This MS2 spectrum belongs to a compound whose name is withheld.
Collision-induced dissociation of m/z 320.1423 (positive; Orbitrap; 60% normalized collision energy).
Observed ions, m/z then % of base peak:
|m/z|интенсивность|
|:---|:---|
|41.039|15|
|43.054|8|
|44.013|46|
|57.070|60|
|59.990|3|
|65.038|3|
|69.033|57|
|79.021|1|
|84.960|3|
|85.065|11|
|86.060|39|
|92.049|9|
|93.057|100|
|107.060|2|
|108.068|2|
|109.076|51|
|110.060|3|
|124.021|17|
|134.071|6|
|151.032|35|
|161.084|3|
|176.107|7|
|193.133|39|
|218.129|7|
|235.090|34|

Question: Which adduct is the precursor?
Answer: [M+H]+
Question: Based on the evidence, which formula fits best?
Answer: C16H21N3O2S
Question: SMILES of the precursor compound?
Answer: CC(C)CC(=O)Nc1ccc(NC(=S)NC(=O)C2CC2)cc1
